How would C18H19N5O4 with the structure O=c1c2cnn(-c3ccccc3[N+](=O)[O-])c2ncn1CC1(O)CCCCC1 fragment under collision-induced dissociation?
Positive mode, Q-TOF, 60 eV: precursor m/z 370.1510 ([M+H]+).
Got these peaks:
#Peak m/z;height;Annotation
95.0861;516;C7H11+
130.0530;324;
156.0563;199;
157.0646;999;
158.0481;224;
184.0511;360;
211.0622;825;C11H7N4O+
212.0693;684;
CCS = 184.4
